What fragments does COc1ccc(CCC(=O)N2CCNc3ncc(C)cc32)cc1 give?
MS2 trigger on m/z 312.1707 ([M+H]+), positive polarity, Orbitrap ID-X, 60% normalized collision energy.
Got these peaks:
80.049 21 C5H6N+
90.046 26 C7H6+
91.054 45 C7H7+
107.060 75 C6H7N2+
108.068 67 C6H8N2+
109.076 22 C6H9N2+
121.065 680 C8H9O+
122.071 90 C6H8N3+
133.076 68 C8H9N2+
134.071 43 C7H8N3+
135.079 118 C7H9N3+
148.087 228 C8H10N3+
149.095 64 C8H11N3+
150.103 999 C8H12N3+
190.097 27 C10H12N3O+
